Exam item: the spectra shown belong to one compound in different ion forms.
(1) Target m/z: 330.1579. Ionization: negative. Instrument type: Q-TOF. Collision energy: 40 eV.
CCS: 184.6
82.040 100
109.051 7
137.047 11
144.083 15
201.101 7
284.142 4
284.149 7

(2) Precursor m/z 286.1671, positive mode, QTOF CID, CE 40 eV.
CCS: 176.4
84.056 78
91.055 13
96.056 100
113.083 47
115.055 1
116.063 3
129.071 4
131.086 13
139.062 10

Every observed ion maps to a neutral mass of 285.1597 from 330.1579 as [M+HCOO]-; 285.1598 from 286.1671 as [M+H]+.
What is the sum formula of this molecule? C15H19N5O
What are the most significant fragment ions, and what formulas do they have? from the [M+H]+ precursor, 131.086 C10H11+, 113.083 C4H9N4+, 96.056 C4H6N3+, 91.055 C7H7+, 84.056 C3H6N3+
Best-matching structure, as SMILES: Cn1ncnc1CNC(=O)NC1CC(c2ccccc2)C1
